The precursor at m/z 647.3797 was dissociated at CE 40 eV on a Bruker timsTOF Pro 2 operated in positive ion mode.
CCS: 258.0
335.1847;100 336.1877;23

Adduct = [2M+Na]+
Formula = C18H24N4O
Fragments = 335.1847 C18H24N4NaO+
